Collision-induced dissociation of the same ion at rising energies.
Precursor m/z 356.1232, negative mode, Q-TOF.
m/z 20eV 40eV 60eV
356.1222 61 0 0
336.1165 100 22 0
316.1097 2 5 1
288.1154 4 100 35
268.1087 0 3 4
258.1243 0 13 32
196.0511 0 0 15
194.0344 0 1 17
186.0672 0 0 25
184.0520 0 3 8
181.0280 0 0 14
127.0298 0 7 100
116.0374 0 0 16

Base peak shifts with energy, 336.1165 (C16H16F2N3O3-) first, then 127.0298 (C8H3N2-) at the top of the ramp.
Adduct: [M-H]-
Fragments: 336.1165 C16H16F2N3O3-; 288.1154 C15H15FN3O2-; 258.1243 C14H16N3O2-; 196.0511 C11H6N3O-; 186.0672 C10H8N3O-; 127.0298 C8H3N2-
Formula: C16H18F3N3O3
Smiles: CN(CC1CCCO1)C(=O)c1ccc2c(c1)[nH]c(=O)n2CC(F)(F)F
